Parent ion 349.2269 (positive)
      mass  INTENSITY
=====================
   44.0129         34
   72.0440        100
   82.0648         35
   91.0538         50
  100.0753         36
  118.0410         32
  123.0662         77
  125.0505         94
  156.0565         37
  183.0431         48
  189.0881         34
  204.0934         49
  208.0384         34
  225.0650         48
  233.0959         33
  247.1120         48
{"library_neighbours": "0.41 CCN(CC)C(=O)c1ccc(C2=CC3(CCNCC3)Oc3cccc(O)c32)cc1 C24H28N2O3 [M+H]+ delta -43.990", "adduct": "[M+H]+", "formula": "C23H28N2O", "smiles": "CCN(CC)C(=O)c1ccc(C(=C2CCNCC2)c2ccccc2)cc1", "instrument": "Orbitrap ID-X", "collision_energy": "NCE 60"}
